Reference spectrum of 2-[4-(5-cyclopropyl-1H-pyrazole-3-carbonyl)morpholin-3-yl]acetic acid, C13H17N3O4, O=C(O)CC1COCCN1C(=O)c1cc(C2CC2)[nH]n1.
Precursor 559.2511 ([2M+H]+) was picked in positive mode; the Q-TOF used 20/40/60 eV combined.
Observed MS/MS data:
m/z: 280.131, 262.120, 220.109, 178.098, 135.056
I: 100, 10, 34, 6, 26
assignment: C13H18N3O4+, C13H16N3O3+, C11H14N3O2+, C9H12N3O+, C7H7N2O+
Collision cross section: 226.7
